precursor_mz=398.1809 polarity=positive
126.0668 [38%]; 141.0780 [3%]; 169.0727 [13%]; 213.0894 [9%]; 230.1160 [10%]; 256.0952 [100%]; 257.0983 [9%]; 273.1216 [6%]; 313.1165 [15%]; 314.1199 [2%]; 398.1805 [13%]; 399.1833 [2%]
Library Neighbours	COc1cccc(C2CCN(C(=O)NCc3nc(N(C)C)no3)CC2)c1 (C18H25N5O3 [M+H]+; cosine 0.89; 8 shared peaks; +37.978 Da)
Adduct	[M+H]+
Formula	C18H22F3N5O2
Fragments	273.1216 C13H16F3N2O+, 256.0952 C13H13F3NO+, 230.1160 C12H15F3N+, 213.0894 C12H12F3+, 169.0727 C6H9N4O2+
Smiles	CN(C)c1noc(CNC(=O)N2CCC(c3ccc(C(F)(F)F)cc3)CC2)n1
Instrument	Bruker timsTOF Pro 2
Collision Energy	20 eV
Ccs	200.1
